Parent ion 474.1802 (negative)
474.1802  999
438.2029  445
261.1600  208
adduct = [M+Cl]-
formula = C24H29N3O5
fragments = 438.2029 C24H28N3O5-, 261.1600 C15H21N2O2-
rdbe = 12
groups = amide, methoxy, urea, benzene ring, piperidine
smiles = COc1cccc(CNC(=O)C2(C)CCCN(C(=O)Nc3ccc4c(c3)OCCO4)C2)c1
name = N1-(2,3-DIHYDRO-1,4-BENZODIOXIN-6-YL)-N3-[(3-METHOXYPHENYL)METHYL]-3-METHYLPIPERIDINE-1,3-DICARBOXAMIDE
instrument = Orbitrap ID-X
collision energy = NCE 15%
